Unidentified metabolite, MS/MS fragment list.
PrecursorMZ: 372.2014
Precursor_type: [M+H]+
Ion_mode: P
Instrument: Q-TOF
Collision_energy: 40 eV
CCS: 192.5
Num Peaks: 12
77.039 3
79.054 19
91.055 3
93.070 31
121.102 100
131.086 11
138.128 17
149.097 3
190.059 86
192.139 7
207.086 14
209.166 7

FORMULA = C17H24F3N5O
SMILES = NC1C2CCCC1CC(C(=O)NCCNc1nccc(C(F)(F)F)n1)C2
